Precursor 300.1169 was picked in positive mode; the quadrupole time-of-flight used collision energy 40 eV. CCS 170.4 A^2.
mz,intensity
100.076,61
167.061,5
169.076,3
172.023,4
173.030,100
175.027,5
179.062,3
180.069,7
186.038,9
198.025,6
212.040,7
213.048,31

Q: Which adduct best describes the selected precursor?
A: [M+H]+
Q: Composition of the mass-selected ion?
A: C16H18N3OS+
Q: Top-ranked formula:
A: C16H17N3OS
Q: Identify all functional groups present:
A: tertiary amine; benzene ring; indole; morpholine; thiazole
Q: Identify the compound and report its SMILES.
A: c1ccc2c(-c3csc(CN4CCOCC4)n3)c[nH]c2c1
